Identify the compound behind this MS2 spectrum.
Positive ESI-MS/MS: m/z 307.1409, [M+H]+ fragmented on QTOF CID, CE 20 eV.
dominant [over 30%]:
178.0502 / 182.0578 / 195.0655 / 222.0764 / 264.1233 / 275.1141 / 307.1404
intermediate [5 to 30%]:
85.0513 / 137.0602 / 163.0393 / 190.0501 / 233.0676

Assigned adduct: [M+H]+. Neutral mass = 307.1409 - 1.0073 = 306.1336 Da.
29 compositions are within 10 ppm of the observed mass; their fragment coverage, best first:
C14H18N4O4 +2.7 ppm, 100%
C9H19ClN8O2 +5.5 ppm, 100%
C12H20F2N4OS +3.4 ppm, 97%
C12H15FN8O -5.4 ppm, 68%
C15H19FN4S +7.1 ppm, 56%
Fragment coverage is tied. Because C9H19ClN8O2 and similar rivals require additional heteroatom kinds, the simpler C14H18N4O4 is chosen (+2.7 ppm; RDBE 8).
Which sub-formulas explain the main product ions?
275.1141 C13H15N4O3+, loss of methanol (CH4O)
233.0676 C10H9N4O3+, loss of C4H10O
195.0655 C10H11O4+, loss of C4H8N4
163.0393 C9H7O3+, loss of C5H12N4O
137.0602 C8H9O2+, loss of C6H10N4O2
85.0513 C2H5N4+, loss of C12H14O4
Assign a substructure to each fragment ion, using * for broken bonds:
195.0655 *COc1ccc(C(=O)OC)cc1OC
163.0393 *c1ccc(C(=O)OC)cc1OC
137.0602 *COc1ccc(*)cc1OC
Candidate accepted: CCCn1nnnc1COc1ccc(C(=O)OC)cc1OC, C14H18N4O4.
